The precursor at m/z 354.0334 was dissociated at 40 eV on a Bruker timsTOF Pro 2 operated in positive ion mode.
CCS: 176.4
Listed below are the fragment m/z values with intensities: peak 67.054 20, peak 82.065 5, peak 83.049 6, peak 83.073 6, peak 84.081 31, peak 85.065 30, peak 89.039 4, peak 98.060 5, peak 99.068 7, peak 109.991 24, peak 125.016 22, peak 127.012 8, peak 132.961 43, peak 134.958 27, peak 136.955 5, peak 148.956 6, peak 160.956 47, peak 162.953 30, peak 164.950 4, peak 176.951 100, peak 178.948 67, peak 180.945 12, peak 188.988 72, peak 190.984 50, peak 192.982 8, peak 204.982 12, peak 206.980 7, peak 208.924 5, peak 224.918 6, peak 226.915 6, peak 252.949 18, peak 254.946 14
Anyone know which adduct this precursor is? [M+H]+. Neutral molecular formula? C13H17Cl2NO4S. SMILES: CCOc1cc(Cl)c(S(=O)(=O)NCC2CCCO2)cc1Cl.
